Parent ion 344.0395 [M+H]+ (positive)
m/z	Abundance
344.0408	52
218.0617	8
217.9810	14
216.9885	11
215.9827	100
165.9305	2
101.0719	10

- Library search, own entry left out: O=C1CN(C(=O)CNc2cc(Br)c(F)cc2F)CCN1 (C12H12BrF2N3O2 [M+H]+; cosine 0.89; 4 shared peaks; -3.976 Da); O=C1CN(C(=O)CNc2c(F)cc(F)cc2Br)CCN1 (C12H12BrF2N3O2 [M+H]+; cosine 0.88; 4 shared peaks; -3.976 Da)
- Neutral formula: C13H15BrFN3O2
- What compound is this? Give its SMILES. c1cc(NCC(=O)N2CCNC(=O)C2)c(F)c(C)c1Br
- Instrument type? Bruker timsTOF Pro 2
- Which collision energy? 20 eV
- Collision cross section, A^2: 231.9
